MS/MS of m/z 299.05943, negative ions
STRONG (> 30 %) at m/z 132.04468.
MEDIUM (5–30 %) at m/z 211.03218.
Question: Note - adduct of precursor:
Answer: [M-H]-
Question: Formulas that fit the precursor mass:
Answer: C16H13ClN2O2 (+0.5 ppm), C11H10F2N4O4 (-1.0 ppm), C7H14F5N2O3P (+1.6 ppm), C10H17FO7S (-4.0 ppm), C14H12N4O2S (-4.6 ppm); 25 CHNOPSFCl formulas within 5 ppm
Question: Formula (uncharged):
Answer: C16H13ClN2O2
Question: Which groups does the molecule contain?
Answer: amide; benzene ring; pyridine; furan; aryl chloride
Question: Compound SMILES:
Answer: Cc1ccc2oc(C(=O)Nc3cccc(Cl)c3C)cc2n1
Question: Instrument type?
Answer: Orbitrap ID-X
Question: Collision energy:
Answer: NCE 60
